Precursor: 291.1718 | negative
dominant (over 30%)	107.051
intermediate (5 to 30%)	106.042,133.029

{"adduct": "[M-H]-", "neutral_mass": "292.1787", "formula": "C16H24N2O3", "fragments": "133.029 C8H5O2-; 107.051 C7H7O-; 106.042 C7H6O-", "smiles": "CC(CNC(=O)Cc1ccccc1O)CN1CCOCC1", "instrument": "Bruker timsTOF Pro 2", "collision_energy": "60 eV", "ccs": "169.2"}
